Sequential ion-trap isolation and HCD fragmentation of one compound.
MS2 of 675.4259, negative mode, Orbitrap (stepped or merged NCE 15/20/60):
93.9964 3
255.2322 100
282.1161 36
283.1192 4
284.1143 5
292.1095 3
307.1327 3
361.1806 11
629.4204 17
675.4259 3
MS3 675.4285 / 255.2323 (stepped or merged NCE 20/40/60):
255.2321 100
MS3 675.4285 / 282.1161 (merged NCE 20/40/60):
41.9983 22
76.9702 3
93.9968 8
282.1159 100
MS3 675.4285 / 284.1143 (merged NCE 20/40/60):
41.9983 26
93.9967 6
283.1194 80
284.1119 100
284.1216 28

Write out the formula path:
C39H60FO8-, minus C23H29FO6 gives C16H31O2-
Ionization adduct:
[M+HCOO]-
What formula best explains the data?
C38H59FO6
Is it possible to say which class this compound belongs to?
Steroids and steroid derivatives / Pregnane steroids
Identify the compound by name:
dexamethasone palmitate
What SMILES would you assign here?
CCCCCCCCCCCCCCCC(=O)OCC(=O)C1(O)C(C)CC2C3CCC4=CC(=O)C=CC4(C)C3(F)C(O)CC21C
